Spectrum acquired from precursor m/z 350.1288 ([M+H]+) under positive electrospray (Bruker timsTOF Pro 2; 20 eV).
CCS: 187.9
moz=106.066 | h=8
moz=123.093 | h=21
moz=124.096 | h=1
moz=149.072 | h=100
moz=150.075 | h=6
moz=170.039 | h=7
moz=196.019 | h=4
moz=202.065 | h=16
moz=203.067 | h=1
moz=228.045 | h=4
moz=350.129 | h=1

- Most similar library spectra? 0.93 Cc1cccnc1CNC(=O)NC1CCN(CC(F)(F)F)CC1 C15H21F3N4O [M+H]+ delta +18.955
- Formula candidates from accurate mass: C12H20FN5O4S (-1.4 ppm), C15H19N5O3S (+1.9 ppm), C21H20NO2P (-4.7 ppm), C12H25F2NO4S2 (+6.3 ppm), C20H19N3OS (-9.6 ppm); 79 CHNOPSFCl formulas within 10 ppm
- From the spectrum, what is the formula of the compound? C15H19N5O3S
- Key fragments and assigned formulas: 149.072 C8H9N2O+; 123.093 C7H11N2+; 106.066 C7H8N+
- Which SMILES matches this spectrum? COC(=O)CCCc1nnc(NC(=O)NCc2ncccc2C)s1
